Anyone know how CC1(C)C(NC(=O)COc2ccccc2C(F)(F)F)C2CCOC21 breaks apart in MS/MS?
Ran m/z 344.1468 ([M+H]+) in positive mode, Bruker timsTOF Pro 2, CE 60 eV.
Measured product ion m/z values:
m/z (Th) & relative abundance [%] & annotation \\
91.0544 & 100 & C7H7+ \\
79.0541 & 44 & C6H7+ \\
77.0387 & 40 & C6H5+ \\
127.0355 & 37 & C7H5F2+ \\
83.0492 & 35 & C5H7O+ \\
95.0856 & 33 & C7H11+ \\
107.0854 & 25 & C8H11+ \\
69.0697 & 22 & C5H9+ \\
